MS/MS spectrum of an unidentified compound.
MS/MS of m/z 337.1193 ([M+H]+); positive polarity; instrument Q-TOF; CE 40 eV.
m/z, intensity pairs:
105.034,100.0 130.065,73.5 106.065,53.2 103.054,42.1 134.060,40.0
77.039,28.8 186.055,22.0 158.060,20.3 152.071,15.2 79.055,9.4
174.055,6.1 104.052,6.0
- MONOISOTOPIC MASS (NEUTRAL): 336.1110
- Ion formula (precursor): C19H17N2O4+
- Interpreted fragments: 186.055 C11H8NO2+, 158.060 C10H8NO+, 134.060 C8H8NO+, 130.065 C9H8N+, 106.065 C7H8N+, 105.034 C7H5O+, 103.054 C8H7+, 77.039 C6H5+
- m/z 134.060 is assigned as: C8H8NO+
- To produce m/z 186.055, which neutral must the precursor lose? C8H9NO2
- Marker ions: 105.034 = benzoyl, 77.039 = phenyl
- Candidate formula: C19H16N2O4
- Groups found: carboxylic acid, amide, benzene ring
- Identify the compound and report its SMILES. Cc1c(NC(=O)Cc2cc(-c3ccccc3)on2)cccc1C(=O)O
